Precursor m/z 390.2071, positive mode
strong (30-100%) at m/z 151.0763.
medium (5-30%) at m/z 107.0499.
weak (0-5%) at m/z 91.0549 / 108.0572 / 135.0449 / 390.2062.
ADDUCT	[M+H]+
FORMULA	C25H27NO3
FRAGMENTS	151.0763 C9H11O2+; 108.0572 C7H8O+; 107.0499 C7H7O+
GROUPS	amide; methoxy; benzene ring
NAME	N-[(3,4-dimethoxyphenyl)methyl]-N-methyl-3,3-diphenylpropanamide
SMILES	O(C)c1cc(CN(C)C(=O)CC(c2ccccc2)c2ccccc2)ccc1OC
INSTRUMENT	Bruker timsTOF Pro 2
COLLISION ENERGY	20/40/60 eV combined
CCS	197.2
